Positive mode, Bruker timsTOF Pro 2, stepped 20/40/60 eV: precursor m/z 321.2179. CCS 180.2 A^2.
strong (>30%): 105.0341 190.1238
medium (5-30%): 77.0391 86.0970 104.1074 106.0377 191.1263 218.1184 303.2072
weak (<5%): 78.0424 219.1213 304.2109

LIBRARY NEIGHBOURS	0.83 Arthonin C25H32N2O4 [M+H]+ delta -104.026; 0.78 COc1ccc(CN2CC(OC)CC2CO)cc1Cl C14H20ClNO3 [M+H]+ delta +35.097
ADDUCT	[M+H]+
FORMULA	C18H28N2O3
FRAGMENTS	218.1184 C13H16NO2+, 190.1238 C12H16NO+, 105.0341 C7H5O+
RDBE	6
SMILES	CCC(C)C(NC(=O)c1ccccc1)C(=O)NCC(C)(O)CC
